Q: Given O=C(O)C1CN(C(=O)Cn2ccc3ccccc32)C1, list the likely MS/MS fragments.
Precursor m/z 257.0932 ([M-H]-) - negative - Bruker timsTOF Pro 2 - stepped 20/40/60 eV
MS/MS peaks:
pk 82.0301 0.11
pk 100.0410 0.25
pk 116.0505 0.30
pk 130.0659 0.14
pk 213.1030 1.00
pk 257.0933 0.12
